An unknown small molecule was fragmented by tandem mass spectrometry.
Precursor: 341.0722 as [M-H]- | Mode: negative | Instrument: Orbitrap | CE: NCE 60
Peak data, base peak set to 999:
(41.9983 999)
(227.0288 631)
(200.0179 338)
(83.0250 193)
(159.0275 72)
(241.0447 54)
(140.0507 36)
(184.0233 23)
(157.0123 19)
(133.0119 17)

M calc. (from [M-H]-): 341.0722 + 1.0073 = 342.0795 Da
54 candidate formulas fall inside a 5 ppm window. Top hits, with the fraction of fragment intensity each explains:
C9H20ClN6O2PS +0.1 ppm, 100%
C13H15FN4O4S -1.0 ppm, 100%
C16H14N4O3S +2.4 ppm, 100%
C14H19N2O4PS -2.5 ppm, 100%
Tied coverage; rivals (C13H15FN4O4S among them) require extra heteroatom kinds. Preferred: C16H14N4O3S, +2.4 ppm, RDBE 12.
Formulas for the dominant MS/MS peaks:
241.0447 C13H9N2OS-, loss of C3H4N2O2
227.0288 C12H7N2OS-, loss of C4H6N2O2
83.0250 C3H3N2O-, loss of C13H10N2O2S
41.9983 CNO-, loss of C15H13N3O2S; cyanate
Pieces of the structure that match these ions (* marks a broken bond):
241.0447 *Cn1cnc2sc(-c3ccccc3)cc2c1=O
227.0288 *n1cnc2sc(-c3ccccc3)cc2c1=O
In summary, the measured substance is CNC(=O)NC(=O)Cn1cnc2sc(-c3ccccc3)cc2c1=O, of composition C16H14N4O3S.
